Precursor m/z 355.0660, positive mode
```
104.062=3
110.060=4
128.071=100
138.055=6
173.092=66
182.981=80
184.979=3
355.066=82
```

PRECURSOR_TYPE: [M+H]+
So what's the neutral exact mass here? 354.0579
Molecular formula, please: C15H19BrN2O3
MS2 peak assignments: 182.981 C8H8Br+; 173.092 C7H13N2O3+; 138.055 C7H8NO2+; 128.071 C6H10NO2+; 110.060 C6H8NO+
What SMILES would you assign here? CC(NC(=O)CN1CCC(C(=O)O)C1)c1ccc(Br)cc1
Instrument: Bruker timsTOF Pro 2
CE: 20 eV
CCS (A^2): 182.4
